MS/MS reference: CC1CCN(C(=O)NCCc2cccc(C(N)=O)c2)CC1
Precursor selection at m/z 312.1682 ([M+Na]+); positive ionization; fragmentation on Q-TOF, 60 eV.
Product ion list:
strong (>30%): 128.050 [C9H6N+]
medium (5-30%): 77.039 [C6H5+] 101.039 [C8H5+]
CCS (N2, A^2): 173.8
